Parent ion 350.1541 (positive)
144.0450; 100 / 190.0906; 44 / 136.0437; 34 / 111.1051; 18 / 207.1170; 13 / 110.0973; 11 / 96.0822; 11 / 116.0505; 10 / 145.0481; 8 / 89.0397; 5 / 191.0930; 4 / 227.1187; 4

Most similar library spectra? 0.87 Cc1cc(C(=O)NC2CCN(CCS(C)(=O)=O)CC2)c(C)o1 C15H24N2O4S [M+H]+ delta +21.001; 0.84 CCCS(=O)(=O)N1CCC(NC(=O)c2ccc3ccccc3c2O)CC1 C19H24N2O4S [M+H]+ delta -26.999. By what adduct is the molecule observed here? [M+H]+. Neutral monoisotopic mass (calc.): 349.1460. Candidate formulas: C17H23N3O3S (+2.3 ppm), C13H22F2N5O2P (-3.1 ppm), C11H24N7O2PS (+5.3 ppm), C10H17F6N7 (+5.3 ppm), C12H23F4N3O2S (+6.1 ppm); 60 CHNOPSFCl formulas within 10 ppm. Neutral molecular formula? C17H23N3O3S. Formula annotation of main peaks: 190.0906 C8H16NO2S+; 144.0450 C9H6NO+; 136.0437 C4H10NO2S+. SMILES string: [nH]1c(C(=O)NC2CCN(CCS(C)(=O)=O)CC2)cc2ccccc12. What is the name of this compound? N-[1-(2-methanesulfonylethyl)piperidin-4-yl]-1H-indole-2-carboxamide. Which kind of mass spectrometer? Bruker timsTOF Pro 2. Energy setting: 40 eV. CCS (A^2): 186.5.
